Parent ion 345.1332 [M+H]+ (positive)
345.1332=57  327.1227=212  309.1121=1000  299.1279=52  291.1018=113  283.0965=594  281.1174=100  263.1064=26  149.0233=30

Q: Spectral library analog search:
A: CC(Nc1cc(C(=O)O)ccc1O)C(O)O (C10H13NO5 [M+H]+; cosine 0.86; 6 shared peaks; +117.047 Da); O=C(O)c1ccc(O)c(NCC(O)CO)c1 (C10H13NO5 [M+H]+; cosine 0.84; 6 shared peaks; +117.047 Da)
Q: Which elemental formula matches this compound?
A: C19H20O6
Q: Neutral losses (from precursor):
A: H2O (water) to 327.1227, H4O2 (two waters) to 309.1121
Q: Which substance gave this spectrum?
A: Elmycin A
Q: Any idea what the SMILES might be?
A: CC1CC(=O)C2=C(C1)CC(O)C1(O)C2C(=O)c2cccc(O)c2C1O
Q: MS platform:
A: Orbitrap ID-X
Q: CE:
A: NCE 20
